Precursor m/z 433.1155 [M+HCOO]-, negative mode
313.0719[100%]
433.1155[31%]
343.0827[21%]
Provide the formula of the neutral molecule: C20H20O8
Any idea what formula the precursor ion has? C21H21O10-
Which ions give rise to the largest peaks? 343.0827 C18H15O7-; 313.0719 C17H13O6-
MS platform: Orbitrap ID-X
Which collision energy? NCE 20%
